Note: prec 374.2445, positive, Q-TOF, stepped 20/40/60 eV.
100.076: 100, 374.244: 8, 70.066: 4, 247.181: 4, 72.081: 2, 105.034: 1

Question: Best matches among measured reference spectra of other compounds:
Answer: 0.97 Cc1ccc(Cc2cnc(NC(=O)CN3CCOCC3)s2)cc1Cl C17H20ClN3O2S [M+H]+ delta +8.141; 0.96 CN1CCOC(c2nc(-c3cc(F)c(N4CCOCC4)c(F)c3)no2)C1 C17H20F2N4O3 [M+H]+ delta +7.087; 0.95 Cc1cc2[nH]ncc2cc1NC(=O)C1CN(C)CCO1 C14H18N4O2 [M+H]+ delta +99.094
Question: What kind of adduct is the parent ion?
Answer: [M+H]+
Question: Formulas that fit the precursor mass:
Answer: C16H34F3N3OS (-0.7 ppm), C21H31N3O3 (+1.8 ppm), C19H36NO4P (-2.6 ppm), C21H34ClF2N (+6.5 ppm); 29 CHNOPSFCl formulas within 10 ppm
Question: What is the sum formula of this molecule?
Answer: C21H31N3O3
Question: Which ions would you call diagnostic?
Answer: 100.076 = methylene-morpholinium
Question: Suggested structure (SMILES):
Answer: N(CCC)(C(=O)C1COCCN1C)C1CCN(C(=O)c2ccccc2)CC1
